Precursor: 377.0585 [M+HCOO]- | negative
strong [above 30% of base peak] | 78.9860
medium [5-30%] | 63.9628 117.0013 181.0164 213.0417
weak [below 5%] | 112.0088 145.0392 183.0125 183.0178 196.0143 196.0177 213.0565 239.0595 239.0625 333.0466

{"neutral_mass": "332.0598", "candidate_formulas": "C13H17ClN2O4S (+1.6 ppm), C9H15F6O4P (-2.8 ppm), C9H15F3N4O2S2 (+4.4 ppm); 102 CHNOPSFCl formulas within 10 ppm", "formula": "C13H17ClN2O4S", "fragments": "181.0164 C8H6ClN2O-, 117.0013 C4H5O2S-, 78.9860 CH3O2S-, 63.9628 O2S-", "smiles": "COc1ccc(Cl)cc1CNC(=O)NC1CCS(=O)(=O)C1", "instrument": "Bruker timsTOF Pro 2", "collision_energy": "40 eV", "ccs": "185.6"}
